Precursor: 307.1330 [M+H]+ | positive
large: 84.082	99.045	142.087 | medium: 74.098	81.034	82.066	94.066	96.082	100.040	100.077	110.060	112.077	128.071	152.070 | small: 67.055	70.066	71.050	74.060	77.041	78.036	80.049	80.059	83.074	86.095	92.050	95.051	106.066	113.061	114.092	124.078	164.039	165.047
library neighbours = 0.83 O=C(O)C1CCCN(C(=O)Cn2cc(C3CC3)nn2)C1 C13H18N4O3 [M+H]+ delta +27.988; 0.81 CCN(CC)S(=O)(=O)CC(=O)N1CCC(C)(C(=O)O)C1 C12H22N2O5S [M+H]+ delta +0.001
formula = C12H22N2O5S
precursor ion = C12H23N2O5S+
fragments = 142.087 C7H12NO2+, 128.071 C6H10NO2+, 110.060 C6H8NO+, 100.077 C5H10NO+, 99.045 C5H7O2+, 84.082 C5H10N+, 82.066 C5H8N+, 74.098 C4H12N+
groups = carboxylic acid, amide, sulfonamide, piperidine
smiles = CCN(CC)S(=O)(=O)CC(=O)N1CCCC(C(=O)O)C1
instrument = Bruker timsTOF Pro 2
collision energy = 60 eV
ccs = 165.1
